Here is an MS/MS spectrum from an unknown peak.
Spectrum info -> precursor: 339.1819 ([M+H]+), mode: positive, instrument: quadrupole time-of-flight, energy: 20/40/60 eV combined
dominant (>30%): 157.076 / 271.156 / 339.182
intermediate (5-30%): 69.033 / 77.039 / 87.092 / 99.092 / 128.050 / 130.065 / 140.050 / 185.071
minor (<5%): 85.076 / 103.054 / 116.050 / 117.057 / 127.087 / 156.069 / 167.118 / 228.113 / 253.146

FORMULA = C19H22N4O2
SMILES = O=C(Cn1ccc(-c2ccccc2)n1)N1CCN(C(=O)C2CC2)CC1
